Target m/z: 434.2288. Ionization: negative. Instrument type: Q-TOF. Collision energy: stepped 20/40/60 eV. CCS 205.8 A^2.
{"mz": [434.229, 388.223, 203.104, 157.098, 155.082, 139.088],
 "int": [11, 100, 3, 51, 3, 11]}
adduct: [M+HCOO]-
neutral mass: 389.2315
formula: C21H31N3O4
neutral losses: CH2O2 (formic acid from the adduct) to 388.223
rdbe: 8
smiles: CNC(=O)CC1CN(C(=O)NCc2cccc(COC3CCCC3)c2)CC1O
